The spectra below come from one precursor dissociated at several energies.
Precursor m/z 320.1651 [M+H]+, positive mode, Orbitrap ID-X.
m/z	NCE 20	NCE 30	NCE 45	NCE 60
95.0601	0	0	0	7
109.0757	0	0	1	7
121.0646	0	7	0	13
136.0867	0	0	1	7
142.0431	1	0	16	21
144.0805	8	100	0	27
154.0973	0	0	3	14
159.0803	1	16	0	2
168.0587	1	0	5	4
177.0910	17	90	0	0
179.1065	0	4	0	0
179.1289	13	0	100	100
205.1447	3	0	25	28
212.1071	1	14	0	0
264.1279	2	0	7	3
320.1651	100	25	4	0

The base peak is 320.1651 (C14H22N7S+) when the collision energy is low and 179.1289 (C9H15N4+) when it is high.
Q: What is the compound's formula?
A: C14H21N7S
Q: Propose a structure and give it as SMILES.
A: Cc1cc(N(C)C)nc(N2CCN(c3nnc(C)s3)CC2)n1
Q: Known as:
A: N,N,6-Trimethyl-2-[4-(5-methyl-1,3,4-thiadiazol-2-yl)piperazin-1-yl]pyrimidin-4-amine
